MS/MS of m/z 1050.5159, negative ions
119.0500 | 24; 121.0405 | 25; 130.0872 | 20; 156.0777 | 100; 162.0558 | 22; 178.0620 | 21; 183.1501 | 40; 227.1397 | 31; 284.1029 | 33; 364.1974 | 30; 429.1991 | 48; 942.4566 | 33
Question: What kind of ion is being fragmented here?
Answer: [M-H]-
Question: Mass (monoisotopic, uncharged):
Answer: 1051.5240
Question: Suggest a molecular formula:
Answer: C52H69N13O11
Question: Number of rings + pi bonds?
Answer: 25
Question: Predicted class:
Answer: Organic acids and derivatives > Carboxylic acids and derivatives > Amino acids, peptides, and analogues
Question: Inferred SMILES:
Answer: CCC(C)C(NC(=O)C1CCCN1C(=O)C(Cc1cnc[nH]1)NC(=O)C(CCCCNC(=O)C(CCCN=C(N)N)NC(=O)OCc1ccccc1)NC(=O)C(Cc1ccc(O)cc1)NC(=O)c1cccnc1)C(=O)O
Question: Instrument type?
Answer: Orbitrap ID-X, MSn scans merged into one pseudo-MS2
Question: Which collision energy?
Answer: stepped or merged NCE 20/30/40/60
